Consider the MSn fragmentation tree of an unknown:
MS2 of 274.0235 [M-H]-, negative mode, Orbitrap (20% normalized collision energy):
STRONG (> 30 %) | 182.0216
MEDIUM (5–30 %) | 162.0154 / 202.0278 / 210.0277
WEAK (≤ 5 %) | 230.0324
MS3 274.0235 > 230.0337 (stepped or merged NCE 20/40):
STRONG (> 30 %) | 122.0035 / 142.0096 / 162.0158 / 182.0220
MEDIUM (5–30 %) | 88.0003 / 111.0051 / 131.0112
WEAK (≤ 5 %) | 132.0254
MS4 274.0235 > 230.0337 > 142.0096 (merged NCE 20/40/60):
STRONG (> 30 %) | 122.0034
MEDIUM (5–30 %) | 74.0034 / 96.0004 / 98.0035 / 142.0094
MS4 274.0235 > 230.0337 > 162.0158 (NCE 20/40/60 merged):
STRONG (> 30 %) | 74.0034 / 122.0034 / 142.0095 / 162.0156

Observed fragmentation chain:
C10H4F4N3O2- -(CO2)-> C9H4F4N3-
FORMULA	C10H5F4N3O2
SMILES	c1(C(=O)O)nnn(-c2ccccc2F)c1C(F)(F)F
